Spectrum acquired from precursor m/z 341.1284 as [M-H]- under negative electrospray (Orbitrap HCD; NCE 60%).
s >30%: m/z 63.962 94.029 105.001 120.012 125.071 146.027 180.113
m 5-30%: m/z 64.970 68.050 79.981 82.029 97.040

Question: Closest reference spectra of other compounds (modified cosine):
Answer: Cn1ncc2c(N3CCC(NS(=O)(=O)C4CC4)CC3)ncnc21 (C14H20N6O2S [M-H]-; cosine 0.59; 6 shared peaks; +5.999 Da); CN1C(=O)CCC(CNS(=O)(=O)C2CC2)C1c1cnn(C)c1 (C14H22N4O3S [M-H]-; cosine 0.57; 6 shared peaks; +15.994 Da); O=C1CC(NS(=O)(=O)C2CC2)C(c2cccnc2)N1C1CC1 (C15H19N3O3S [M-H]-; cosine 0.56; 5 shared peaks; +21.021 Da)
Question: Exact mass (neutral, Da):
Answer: 342.1362
Question: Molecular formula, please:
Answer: C14H22N4O4S
Question: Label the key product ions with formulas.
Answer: 180.113 C9H14N3O-; 146.027 C5H8NO2S-; 120.012 C3H6NO2S-; 105.001 C3H5O2S-; 97.040 C4H5N2O-; 79.981 H2NO2S-; 68.050 C4H6N-; 63.962 O2S-
Question: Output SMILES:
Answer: Cn1cc(N2CCC(NS(=O)(=O)C3CC3)CC2)c(=O)n(C)c1=O
Question: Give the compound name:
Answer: N-[1-(1,3-dimethyl-2,4-dioxo-1,2,3,4-tetrahydropyrimidin-5-yl)piperidin-4-yl]cyclopropanesulfonamide
